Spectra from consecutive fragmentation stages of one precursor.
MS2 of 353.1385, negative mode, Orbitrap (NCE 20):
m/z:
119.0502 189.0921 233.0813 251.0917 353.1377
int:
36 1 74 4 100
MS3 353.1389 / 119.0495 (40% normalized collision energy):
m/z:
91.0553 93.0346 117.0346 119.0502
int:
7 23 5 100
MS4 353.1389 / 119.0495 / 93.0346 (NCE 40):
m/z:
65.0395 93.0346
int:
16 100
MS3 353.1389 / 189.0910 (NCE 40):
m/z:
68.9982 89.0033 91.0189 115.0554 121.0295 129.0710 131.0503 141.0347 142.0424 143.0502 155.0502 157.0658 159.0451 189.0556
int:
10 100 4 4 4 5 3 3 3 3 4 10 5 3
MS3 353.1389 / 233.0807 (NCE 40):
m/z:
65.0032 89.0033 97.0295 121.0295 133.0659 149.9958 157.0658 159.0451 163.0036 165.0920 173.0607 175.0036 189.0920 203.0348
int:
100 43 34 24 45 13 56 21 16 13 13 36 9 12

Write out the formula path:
C21H21O5-, minus C13H14O4 gives C8H7O-, minus C2H2 gives C6H5O-
C21H21O5-, minus C9H8O3 gives C12H13O2-
C21H21O5-, minus C8H8O gives C13H13O4-
1. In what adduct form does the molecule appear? [M-H]-
2. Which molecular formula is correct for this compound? C21H22O5
3. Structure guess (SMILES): COc1cc(O)c(CC=C(C)C)c2c1C(=O)CC(c1ccc(O)cc1)O2
4. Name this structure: Isoxanthohumol(Sophora)
